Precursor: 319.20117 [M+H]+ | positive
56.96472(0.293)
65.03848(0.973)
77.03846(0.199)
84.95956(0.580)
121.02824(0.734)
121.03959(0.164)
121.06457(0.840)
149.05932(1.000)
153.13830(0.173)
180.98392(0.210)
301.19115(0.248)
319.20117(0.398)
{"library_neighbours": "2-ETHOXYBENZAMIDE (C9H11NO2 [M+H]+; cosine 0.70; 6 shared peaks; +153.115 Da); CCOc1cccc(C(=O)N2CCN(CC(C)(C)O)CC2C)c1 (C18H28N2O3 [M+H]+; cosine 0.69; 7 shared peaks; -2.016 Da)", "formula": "C18H26N2O3", "fragments": "301.19115 C18H25N2O2+, 149.05932 C9H9O2+, 121.02824 C7H5O2+, 77.03846 C6H5+, 65.03848 C5H5+", "neutral_losses": "H2O (water) to 301.19115", "rdbe": "7", "smiles": "C1CN(C(=O)OC(C)(C)C)CCC1C(=O)NCc1ccccc1", "name": "N-BENZYL 1-BOC-PIPERIDINE-4-CARBOXAMIDE", "instrument": "Orbitrap ID-X, MSn scans merged into one pseudo-MS2", "collision_energy": "merged NCE 20/30/40/60"}
